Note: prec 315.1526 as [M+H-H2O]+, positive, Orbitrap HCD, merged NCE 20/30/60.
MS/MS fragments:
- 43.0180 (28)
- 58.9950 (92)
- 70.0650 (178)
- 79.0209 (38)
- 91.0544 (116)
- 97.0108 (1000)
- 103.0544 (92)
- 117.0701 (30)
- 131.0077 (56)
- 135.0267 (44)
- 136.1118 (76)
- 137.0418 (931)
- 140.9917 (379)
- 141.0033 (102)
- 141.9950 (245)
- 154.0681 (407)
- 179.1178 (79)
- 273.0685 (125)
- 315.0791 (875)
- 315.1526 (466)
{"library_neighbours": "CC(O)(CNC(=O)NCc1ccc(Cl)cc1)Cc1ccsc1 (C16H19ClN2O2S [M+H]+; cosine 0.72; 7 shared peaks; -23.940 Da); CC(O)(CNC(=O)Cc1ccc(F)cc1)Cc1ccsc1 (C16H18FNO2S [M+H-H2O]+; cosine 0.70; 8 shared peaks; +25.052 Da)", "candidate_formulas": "C18H24N2O2S (+0.1 ppm), C18H21F5 (-1.4 ppm), C15H28ClF3S (+2.0 ppm), C13H24F4N2OS (+4.0 ppm), C15H22F6O (-4.8 ppm); 28 CHNOPSFCl formulas within 5 ppm", "formula": "C18H24N2O2S", "diagnostic_ions": "91.0544 = benzyl/tropylium", "smiles": "CC(O)(CNC(=O)NCCCc1ccccc1)Cc1ccsc1"}
